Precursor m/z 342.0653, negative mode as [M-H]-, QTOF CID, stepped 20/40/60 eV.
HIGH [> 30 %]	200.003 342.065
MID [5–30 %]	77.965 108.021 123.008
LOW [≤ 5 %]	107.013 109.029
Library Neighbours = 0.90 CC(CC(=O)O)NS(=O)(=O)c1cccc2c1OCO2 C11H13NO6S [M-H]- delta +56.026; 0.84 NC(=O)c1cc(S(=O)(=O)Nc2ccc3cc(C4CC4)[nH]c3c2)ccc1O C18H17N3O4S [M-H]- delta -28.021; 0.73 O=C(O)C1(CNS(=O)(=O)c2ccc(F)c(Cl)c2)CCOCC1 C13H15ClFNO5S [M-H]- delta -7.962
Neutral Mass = 343.0726
Candidate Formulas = C14H17NO7S (0.0 ppm), C8H16F3NO10 (-0.2 ppm), C18H9F4N3 (-2.0 ppm), C18H9N5O3 (+5.9 ppm), C13H18N3O4PS (-8.7 ppm); 94 CHNOPSFCl formulas within 10 ppm
Formula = C14H17NO7S
Groups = carboxylic acid; sulfonamide; benzene ring
Smiles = O=C(O)C1(CNS(=O)(=O)c2cccc3c2OCO3)CCOCC1
